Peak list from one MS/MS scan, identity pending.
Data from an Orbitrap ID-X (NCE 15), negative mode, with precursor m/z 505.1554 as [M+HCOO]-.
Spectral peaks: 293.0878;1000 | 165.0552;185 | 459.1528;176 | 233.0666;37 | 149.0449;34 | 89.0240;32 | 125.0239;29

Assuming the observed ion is [M+HCOO]-, M is 505.1554 - 44.9982 = 460.1572 Da.
146 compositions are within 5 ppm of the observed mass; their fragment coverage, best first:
C20H28O12 -1.9 ppm, 100%
C15H29ClN4O10 -0.1 ppm, 88%
C23H18F2N8O +0.1 ppm, 88%
C17H20N10O6 +1.0 ppm, 88%
Peak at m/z 459.1528: consistent with C20H27O12- from C20H28O12, impossible for C17H20N10O6.
Scoring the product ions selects C20H28O12 (mass error -1.9 ppm, RDBE 7).
The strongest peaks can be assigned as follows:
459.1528 C20H27O12-, loss of formic acid from the adduct (CH2O2)
293.0878 C11H17O9-, loss of C10H12O5
233.0666 C9H13O7-, loss of C12H16O7
165.0552 C9H9O3-, loss of C12H20O11
149.0449 C5H9O5-, loss of C16H20O9
Fragment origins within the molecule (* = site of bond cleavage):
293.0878 *C1OC(COC2OCC(O)(CO)C2O)C(O)C(O)C1O
233.0666 *C(O)C(O)C(*)COC1OCC(O)(CO)C1O
165.0552 *Oc1cc(OC)ccc1C(C)=O
149.0449 *OC1OCC(O)(CO)C1O
Spectrum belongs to Apiopaeonoside (C20H28O12); structure given as COc1ccc(C(C)=O)c(OC2OC(COC3OCC(O)(CO)C3O)C(O)C(O)C2O)c1.
What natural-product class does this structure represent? Polyketides; Phloroglucinols
Occurrence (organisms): Paeonia suffruticosa
